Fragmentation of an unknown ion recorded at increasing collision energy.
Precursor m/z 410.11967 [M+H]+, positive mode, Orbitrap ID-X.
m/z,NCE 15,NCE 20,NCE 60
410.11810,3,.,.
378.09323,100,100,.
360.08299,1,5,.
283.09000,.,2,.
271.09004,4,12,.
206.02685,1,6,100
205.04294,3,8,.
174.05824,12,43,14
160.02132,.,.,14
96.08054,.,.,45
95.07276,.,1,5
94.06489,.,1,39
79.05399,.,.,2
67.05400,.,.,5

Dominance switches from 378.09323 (C17H20N3O3S2+) to 206.02685 (C10H8NO2S+) across the collision energy range.
Q: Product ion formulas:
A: 378.09323 C17H20N3O3S2+, 271.09004 C15H15N2OS+, 206.02685 C10H8NO2S+, 174.05824 C7H12NO2S+, 160.02132 C9H6NS+, 96.08054 C6H10N+, 94.06489 C6H8N+
Q: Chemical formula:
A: C18H23N3O4S2
Q: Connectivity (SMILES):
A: COC1(CNC(=O)c2csc(-c3ccccc3)n2)CCN(S(C)(=O)=O)CC1
